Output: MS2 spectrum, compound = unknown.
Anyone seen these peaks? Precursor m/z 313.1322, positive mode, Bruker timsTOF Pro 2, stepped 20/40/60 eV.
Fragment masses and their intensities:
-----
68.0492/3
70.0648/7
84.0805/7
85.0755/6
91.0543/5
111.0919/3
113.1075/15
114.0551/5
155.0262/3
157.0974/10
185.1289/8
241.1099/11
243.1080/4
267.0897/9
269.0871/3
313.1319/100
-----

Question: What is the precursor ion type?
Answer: [M+H]+
Question: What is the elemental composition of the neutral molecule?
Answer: C15H21ClN2O3
Question: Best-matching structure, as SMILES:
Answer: CCOC(=O)N1CCN(CCOc2ccccc2Cl)CC1
